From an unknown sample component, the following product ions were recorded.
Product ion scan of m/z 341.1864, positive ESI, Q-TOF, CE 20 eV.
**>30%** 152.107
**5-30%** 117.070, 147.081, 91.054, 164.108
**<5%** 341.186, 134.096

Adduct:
[M+H]+
Formula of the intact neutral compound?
C20H24N2O3
Functional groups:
alcohol, urea, benzene ring
Any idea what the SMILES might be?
CC(NC(=O)NC(CO)Cc1ccccc1)C1COc2ccccc21
